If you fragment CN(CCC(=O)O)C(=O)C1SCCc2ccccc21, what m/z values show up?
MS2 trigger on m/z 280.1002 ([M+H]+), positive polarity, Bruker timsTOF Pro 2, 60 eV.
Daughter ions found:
mass = 89.040 y = 3 ion = C7H5+
mass = 91.056 y = 4 ion = C7H7+
mass = 115.055 y = 100 ion = C9H7+
mass = 134.019 y = 16 ion = C8H6S+
mass = 149.043 y = 18 ion = C9H9S+
CCS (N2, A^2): 159.0
